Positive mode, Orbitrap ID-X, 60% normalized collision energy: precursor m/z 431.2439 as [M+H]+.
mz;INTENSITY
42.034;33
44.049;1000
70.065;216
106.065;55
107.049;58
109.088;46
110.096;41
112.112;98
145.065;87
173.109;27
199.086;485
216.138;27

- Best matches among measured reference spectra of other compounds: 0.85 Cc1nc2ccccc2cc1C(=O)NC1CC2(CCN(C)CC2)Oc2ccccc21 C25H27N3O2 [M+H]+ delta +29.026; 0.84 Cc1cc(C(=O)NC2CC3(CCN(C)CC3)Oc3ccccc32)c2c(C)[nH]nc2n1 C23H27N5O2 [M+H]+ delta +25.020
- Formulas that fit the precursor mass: C19H40Cl2N2O4 (+0.3 ppm), C26H30N4O2 (-0.6 ppm), C25H34O6 (+2.5 ppm); 51 CHNOPSFCl formulas within 5 ppm
- Deduce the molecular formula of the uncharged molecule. C26H30N4O2
- Can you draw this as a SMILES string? Cc1ccccc1-n1ncc(C(=O)NC2CC3(CCN(C)CC3)Oc3ccccc32)c1C
